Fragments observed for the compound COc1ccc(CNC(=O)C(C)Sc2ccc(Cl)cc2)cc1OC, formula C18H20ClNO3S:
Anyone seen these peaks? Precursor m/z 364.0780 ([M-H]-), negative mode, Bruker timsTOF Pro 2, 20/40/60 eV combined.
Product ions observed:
Product m/z Rel. Int.
=======================
142.9732    1.00
364.0789    0.13
330.0910    0.08
155.9806    0.06
171.0033    0.05
